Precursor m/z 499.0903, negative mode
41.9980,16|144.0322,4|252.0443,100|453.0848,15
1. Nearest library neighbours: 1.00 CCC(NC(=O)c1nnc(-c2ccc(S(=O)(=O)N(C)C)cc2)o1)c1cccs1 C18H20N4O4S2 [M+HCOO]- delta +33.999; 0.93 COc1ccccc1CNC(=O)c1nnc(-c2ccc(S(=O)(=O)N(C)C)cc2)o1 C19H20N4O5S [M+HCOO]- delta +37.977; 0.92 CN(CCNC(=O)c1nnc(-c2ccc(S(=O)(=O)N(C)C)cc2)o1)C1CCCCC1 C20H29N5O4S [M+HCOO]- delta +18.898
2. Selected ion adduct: [M+HCOO]-
3. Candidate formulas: C19H17F3N4O4S (-0.4 ppm), C19H15ClF4N6O (-2.4 ppm), C17H22F3N2O5PS (-4.0 ppm), C16H25Cl2FN6S2 (-4.9 ppm), C16H19Cl2F3N6O2 (+4.9 ppm); 192 CHNOPSFCl formulas within 5 ppm
4. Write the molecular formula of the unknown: C19H17F3N4O4S
5. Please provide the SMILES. CN(C)S(=O)(=O)c1ccc(-c2nnc(C(=O)NCc3ccc(C(F)(F)F)cc3)o2)cc1
6. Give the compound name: 5-[4-(DIMETHYLSULFAMOYL)PHENYL]-N-{[4-(TRIFLUOROMETHYL)PHENYL]METHYL}-1,3,4-OXADIAZOLE-2-CARBOXAMIDE
7. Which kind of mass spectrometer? Orbitrap ID-X
8. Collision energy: NCE 15/20/60 merged
